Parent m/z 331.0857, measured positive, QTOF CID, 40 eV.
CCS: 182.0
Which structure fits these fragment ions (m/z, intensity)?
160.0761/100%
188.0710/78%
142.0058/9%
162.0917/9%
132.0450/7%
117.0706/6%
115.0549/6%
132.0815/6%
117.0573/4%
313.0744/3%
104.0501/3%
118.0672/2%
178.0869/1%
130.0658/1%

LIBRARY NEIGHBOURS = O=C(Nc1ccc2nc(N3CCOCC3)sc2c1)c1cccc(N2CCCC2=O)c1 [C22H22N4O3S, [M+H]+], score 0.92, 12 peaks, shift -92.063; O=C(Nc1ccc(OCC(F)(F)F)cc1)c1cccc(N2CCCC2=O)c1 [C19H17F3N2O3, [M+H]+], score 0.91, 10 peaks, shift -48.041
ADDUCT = [M+H]+
NEUTRAL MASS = 330.0771
FORMULA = C17H15ClN2O3
PRECURSOR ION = C17H16ClN2O3+
SMILES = O=C(Nc1ccc(O)c(Cl)c1)c1cccc(N2CCCC2=O)c1
